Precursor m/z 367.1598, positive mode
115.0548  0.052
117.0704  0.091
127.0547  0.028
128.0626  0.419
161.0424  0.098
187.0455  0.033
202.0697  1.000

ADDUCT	[M+H]+
FORMULA	C20H22N4OS
FRAGMENTS	202.0697 C12H12NS+, 187.0455 C11H9NS+
GROUPS	amide, benzene ring, thiazole, alkyne
SMILES	C#CCCC1(CCC(=O)NC(C)c2ccc(-c3csc(C)n3)cc2)N=N1
NAME	3-[3-(but-3-yn-1-yl)-3H-diazirin-3-yl]-N-{1-[4-(2-methyl-1,3-thiazol-4-yl)phenyl]ethyl}propanamide
INSTRUMENT	Bruker timsTOF Pro 2
COLLISION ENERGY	20/40/60 eV combined
CCS	184.8
